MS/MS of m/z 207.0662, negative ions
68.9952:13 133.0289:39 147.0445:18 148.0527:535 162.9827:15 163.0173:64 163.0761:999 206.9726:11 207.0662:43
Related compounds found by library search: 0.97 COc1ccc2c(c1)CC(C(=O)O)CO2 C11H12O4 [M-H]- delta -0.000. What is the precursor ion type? [M-H]-. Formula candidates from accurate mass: C11H12O4 (-0.4 ppm), C9H14F2OS (+0.6 ppm), C6H13ClN4O2 (+3.7 ppm), C5H13N4O3P (+4.6 ppm). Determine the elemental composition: C11H12O4. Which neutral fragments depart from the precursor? CO2 (carbon dioxide) to 163.0761. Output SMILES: C1Oc2c(cccc2OC)CC1C(=O)O. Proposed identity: 8-Methoxy-chroman-3-carboxylic acid. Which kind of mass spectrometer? Orbitrap ID-X. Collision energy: merged NCE 15/20/60.
